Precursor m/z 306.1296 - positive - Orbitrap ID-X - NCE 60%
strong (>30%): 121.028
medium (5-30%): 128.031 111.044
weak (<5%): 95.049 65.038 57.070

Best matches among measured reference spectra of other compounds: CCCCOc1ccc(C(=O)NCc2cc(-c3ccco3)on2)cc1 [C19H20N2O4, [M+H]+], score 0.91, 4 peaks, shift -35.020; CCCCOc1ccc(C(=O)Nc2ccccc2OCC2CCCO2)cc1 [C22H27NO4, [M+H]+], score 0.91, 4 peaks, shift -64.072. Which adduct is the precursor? [M+H]+. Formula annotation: C17H17F2NO2. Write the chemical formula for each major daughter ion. 128.031 C6H4F2N+, 121.028 C7H5O2+, 95.049 C6H7O+, 65.038 C5H5+. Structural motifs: amide; benzene ring; aryl fluoride. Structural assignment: c1cc(F)cc(F)c1NC(=O)c1ccc(OCCCC)cc1.
